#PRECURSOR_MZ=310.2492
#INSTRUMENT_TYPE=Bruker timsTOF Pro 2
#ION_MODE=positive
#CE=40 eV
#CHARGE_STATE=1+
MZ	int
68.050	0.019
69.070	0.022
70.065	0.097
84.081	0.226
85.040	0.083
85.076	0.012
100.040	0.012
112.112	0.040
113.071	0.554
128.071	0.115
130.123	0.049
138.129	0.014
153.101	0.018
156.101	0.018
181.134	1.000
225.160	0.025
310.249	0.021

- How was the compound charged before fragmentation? [M+H]+
- What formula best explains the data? C17H31N3O2
- Determine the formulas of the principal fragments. 181.134 C10H17N2O+, 130.123 C7H16NO+, 128.071 C6H10NO2+, 113.071 C5H9N2O+, 112.112 C7H14N+, 85.040 C3H5N2O+, 84.081 C5H10N+, 70.065 C4H8N+
- Which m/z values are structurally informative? 84.081 = tetrahydropyridinium (piperidine type), 70.065 = pyrrolinium (proline/pyrrolidine immonium)
- Best-matching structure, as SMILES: CCOC1CCN(C(=O)NC2CCN(C3CCCC3)C2)CC1
